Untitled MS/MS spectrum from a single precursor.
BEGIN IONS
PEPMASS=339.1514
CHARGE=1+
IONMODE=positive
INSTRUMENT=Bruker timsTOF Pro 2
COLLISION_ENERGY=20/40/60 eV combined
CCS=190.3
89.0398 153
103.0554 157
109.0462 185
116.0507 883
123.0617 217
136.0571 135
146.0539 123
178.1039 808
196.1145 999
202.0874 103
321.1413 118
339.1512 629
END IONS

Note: [M+H]+ assumed; M = 339.1514 - 1.0073 = 338.1441 Da.
The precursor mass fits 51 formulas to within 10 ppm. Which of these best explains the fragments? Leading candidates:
C17H20F2N2O3 -0.2 ppm, 97%
C13H19FN8S +1.1 ppm, 97%
C20H19FN2O2 +3.2 ppm, 100%
C15H20ClFN6 +5.7 ppm, 97%
C13H16F2N8O +7.7 ppm, 100%
On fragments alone C20H19FN2O2 and C13H16F2N8O are a draw. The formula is C20H19FN2O2 (+3.2 ppm, RDBE 12).
Main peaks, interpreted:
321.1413 C20H18FN2O+, loss of water (H2O)
202.0874 C12H12NO2+, loss of C8H8FN
196.1145 C11H15FNO+, loss of C9H5NO
178.1039 C11H13FN+, loss of C9H7NO2
146.0539 C10H7F+, loss of C10H13N2O2
136.0571 C8H7FN+, loss of C12H13NO2
123.0617 C8H8F+, loss of C12H12N2O2
109.0462 C7H6F+, loss of C13H14N2O2; fluorobenzyl
Interpreted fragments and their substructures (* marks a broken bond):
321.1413 *C(C)CN(CC(*)c1ccc(F)cc1)C(=O)Cc1ccc(C#N)cc1
202.0874 *C(=O)N1CC(C)OC(c2ccc(*)cc2)C1
196.1145 *N1CC(C)OC(c2ccc(F)cc2)C1
123.0617 *CC(*)c1ccc(F)cc1
Pretty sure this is CC1CN(C(=O)Cc2ccc(C#N)cc2)CC(c2ccc(F)cc2)O1 - formula checks out as C20H19FN2O2.
